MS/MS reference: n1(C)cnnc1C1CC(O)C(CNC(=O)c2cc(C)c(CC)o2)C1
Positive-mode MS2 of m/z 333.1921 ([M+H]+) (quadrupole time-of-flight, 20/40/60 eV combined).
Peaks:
#m/z;Relative;assignment
77.039;4;C6H5+
79.055;6;C6H7+
81.070;5;C6H9+
84.056;4;C3H6N3+
137.060;91;C8H9O2+
146.072;5;C8H8N3+
147.080;7;
150.103;3;C8H12N3+
162.103;49;C9H12N3+
179.130;2;C9H15N4+
180.114;3;C9H14N3O+
205.109;32;C10H13N4O+
223.119;6;C10H15N4O2+
297.172;4;C17H21N4O+
315.182;51;C17H23N4O2+
333.193;100;C17H25N4O3+
Ion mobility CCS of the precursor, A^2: 185.2
